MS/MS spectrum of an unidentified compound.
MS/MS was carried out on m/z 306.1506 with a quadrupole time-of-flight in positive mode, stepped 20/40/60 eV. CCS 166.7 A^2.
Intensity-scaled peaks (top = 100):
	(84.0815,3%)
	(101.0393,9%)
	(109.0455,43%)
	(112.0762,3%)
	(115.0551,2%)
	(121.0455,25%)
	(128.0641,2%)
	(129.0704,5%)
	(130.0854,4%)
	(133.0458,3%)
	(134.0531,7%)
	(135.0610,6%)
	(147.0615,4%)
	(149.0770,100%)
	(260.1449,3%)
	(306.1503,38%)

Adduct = [M+H]+
Neutral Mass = 305.1427
Precursor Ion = C17H21FNO3+
Diagnostic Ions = 109.0455 = fluorobenzyl
Formula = C17H20FNO3
Rdbe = 8
Groups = carboxylic acid; amide; benzene ring; pyrrolidine; aryl fluoride
Smiles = CC1(C(=O)O)CCN(C(=O)C2(c3cccc(F)c3)CCC2)C1
